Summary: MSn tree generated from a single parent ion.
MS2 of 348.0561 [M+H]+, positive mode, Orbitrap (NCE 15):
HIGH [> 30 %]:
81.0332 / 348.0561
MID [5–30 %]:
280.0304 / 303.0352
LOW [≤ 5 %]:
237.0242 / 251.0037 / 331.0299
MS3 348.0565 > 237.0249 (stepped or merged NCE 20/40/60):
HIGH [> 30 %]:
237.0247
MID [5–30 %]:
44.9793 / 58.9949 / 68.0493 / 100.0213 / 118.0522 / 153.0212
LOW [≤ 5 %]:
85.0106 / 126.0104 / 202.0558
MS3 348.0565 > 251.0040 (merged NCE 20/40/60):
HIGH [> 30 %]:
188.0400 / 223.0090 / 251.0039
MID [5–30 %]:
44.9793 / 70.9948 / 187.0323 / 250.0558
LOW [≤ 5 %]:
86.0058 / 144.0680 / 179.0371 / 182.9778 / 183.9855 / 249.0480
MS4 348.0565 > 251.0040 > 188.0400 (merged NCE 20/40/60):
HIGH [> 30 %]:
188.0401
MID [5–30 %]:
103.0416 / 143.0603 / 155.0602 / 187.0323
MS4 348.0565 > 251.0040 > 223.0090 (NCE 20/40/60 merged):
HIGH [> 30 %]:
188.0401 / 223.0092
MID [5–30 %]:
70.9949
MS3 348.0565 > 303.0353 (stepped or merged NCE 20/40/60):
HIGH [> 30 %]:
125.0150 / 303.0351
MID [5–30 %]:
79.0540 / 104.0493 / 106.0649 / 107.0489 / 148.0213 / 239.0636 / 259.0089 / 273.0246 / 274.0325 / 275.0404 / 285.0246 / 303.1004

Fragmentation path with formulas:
C16H15ClN3O2S+ -(C5H7NO)-> C11H8ClN2OS+ -(CClO)-> C10H8N2S+
C16H15ClN3O2S+ -(C5H7NO)-> C11H8ClN2OS+ -(CO)-> C10H8ClN2S+
C16H15ClN3O2S+ -(CH3NO)-> C15H12ClN2OS+
Q: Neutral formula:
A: C16H14ClN3O2S
Q: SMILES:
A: O=C(Cc1csc(Nc2cccc(Cl)c2)n1)NCc1ccco1
